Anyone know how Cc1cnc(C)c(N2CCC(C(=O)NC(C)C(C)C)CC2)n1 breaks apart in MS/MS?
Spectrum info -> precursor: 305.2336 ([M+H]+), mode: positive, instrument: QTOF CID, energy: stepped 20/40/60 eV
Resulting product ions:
305.234 ... 100 (C17H29N4O+)
109.077 ... 25 (C6H9N2+)
136.088 ... 19 (C7H10N3+)
218.129 ... 14 (C12H16N3O+)
82.066 ... 14 (C5H8N+)
190.134 ... 8 (C11H16N3+)
107.061 ... 5 (C6H7N2+)
80.050 ... 3 (C5H6N+)
162.103 ... 3 (C9H12N3+)
188.118 ... 2 (C11H14N3+)
120.082 ... 2 (C8H10N+)
124.087 ... 2 (C6H10N3+)
